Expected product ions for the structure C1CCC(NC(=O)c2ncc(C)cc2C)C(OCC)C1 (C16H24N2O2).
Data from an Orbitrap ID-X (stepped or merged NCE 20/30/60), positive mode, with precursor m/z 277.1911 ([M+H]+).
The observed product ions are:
#mz;Rel. Int. (%);Annotation
79.0544;20.0;C6H7+
84.0807;67.2;C5H10N+
124.0760;100.0;C7H10NO+
142.1224;23.5;C8H16NO+
151.0865;29.5;C8H11N2O+
152.0706;57.0;C8H10NO2+
231.1495;69.8;C14H19N2O+
277.1917;48.5;C16H25N2O2+
